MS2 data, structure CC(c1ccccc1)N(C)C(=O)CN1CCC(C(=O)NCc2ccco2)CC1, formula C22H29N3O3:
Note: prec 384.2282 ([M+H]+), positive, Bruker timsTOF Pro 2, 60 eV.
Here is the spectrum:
large (30-100%): 81.034,105.071,96.081. medium (5-30%): 126.092,124.076,221.129,79.055,77.039.
